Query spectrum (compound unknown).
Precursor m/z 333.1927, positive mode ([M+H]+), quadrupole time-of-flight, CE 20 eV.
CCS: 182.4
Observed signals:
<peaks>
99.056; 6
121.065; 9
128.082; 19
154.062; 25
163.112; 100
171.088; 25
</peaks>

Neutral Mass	332.1848
Fragments	171.088 C6H11N4O2+, 163.112 C11H15O+, 154.062 C6H8N3O2+, 128.082 C5H10N3O+, 121.065 C8H9O+, 99.056 C4H7N2O+
Formula	C17H24N4O3
Smiles	Cc1noc(CCNC(=O)NC(C)c2cccc(OC(C)C)c2)n1
Name	3-[2-(3-methyl-1,2,4-oxadiazol-5-yl)ethyl]-1-{1-[3-(propan-2-yloxy)phenyl]ethyl}urea
